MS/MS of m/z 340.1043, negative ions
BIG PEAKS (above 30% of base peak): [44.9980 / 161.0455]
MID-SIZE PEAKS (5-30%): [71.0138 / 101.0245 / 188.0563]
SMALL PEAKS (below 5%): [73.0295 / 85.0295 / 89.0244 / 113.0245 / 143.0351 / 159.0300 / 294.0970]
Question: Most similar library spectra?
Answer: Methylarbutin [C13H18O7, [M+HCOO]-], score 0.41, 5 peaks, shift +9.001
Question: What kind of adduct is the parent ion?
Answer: [M+HCOO]-
Question: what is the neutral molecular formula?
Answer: C14H17NO6
Question: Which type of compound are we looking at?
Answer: Organooxygen compounds / Carbohydrates and carbohydrate conjugates
Question: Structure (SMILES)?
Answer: N#CC(OC1OC(CO)C(O)C(O)C1O)c1ccccc1
Question: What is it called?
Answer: Prulaurasin
Question: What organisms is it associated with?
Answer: Passiflora edulis, Sambucus nigra and others
Question: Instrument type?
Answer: Orbitrap ID-X
Question: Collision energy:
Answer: NCE 20%
